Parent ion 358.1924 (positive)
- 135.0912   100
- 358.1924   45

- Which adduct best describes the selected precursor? [M+H]+
- What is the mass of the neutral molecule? 357.1853
- What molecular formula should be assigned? C20H24FN3O2
- Functional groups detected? amide; benzene ring; pyrazole; aryl fluoride
- Can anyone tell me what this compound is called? 4-(3-fluorophenyl)-N-(2-methyl-4,5,6,7-tetrahydro-2H-indazol-4-yl)oxane-4-carboxamide
- Top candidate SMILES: Cn1cc2c(n1)CCCC2NC(=O)C1(c2cccc(F)c2)CCOCC1
- Which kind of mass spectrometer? Orbitrap ID-X
- Which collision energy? NCE 20%
